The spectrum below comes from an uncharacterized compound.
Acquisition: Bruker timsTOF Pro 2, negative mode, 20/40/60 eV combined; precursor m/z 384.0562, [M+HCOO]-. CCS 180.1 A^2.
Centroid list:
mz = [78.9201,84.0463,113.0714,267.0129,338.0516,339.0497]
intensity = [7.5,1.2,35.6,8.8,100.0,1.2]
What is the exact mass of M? 339.0582
Exercise: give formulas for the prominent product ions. 338.0516 C14H17BrN3O2-; 267.0129 C11H12BrN2O-; 113.0714 C5H9N2O-; 78.9201 Br-
Propose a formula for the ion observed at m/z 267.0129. C11H12BrN2O-
What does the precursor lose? CH2O2 (formic acid from the adduct) to 338.0516
Assigned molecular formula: C14H18BrN3O2
RDB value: 7
Annotated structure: CC(NC(=O)N1CCNC(=O)CC1)c1ccccc1Br
